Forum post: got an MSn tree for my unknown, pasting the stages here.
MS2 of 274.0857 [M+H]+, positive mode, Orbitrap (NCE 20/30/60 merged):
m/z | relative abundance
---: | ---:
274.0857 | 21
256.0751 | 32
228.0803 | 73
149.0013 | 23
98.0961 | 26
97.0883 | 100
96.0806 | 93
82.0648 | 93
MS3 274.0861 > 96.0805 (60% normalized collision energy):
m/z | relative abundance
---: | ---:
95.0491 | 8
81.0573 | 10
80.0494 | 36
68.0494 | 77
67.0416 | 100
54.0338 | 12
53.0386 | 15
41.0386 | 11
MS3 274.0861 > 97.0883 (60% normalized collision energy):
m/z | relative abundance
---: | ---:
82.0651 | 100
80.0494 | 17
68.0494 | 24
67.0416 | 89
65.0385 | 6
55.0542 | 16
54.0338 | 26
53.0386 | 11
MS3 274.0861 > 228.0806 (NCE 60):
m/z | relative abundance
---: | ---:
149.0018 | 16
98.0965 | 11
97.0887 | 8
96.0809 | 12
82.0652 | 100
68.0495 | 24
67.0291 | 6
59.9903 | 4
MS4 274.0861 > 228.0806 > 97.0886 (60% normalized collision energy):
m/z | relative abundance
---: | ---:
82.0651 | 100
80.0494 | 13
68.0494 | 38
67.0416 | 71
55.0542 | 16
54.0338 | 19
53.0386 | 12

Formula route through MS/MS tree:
C10H16N3O4S+ -(C4H6N2O4S)-> C6H10N+
C10H16N3O4S+ -(C4H5N2O4S)-> C6H11N+
C10H16N3O4S+ -(CH2O2)-> C9H14N3O2S+ -(C3H3N2O2S)-> C6H11N+
1. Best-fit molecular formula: C10H15N3O4S
2. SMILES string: CCC1(C(=O)O)CCN(S(=O)(=O)c2cnc[nH]2)C1
